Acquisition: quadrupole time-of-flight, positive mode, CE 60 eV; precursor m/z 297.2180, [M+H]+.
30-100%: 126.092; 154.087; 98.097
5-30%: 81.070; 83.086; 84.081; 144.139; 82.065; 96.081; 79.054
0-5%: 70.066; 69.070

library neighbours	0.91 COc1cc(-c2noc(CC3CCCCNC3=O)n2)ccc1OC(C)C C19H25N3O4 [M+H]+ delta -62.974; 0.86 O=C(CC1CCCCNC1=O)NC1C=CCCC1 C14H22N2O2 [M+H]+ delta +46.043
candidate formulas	C16H28N2O3 (+2.5 ppm), C14H30F2N2S (+3.2 ppm), C11H26F2N6O (-9.8 ppm); 11 CHNOPSFCl formulas within 10 ppm
formula	C16H28N2O3
precursor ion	C16H29N2O3+
diagnostic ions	84.081 = tetrahydropyridinium (piperidine type)
smiles	O=C1NCCCCC1CC(=O)N1CCC(CCCO)CC1
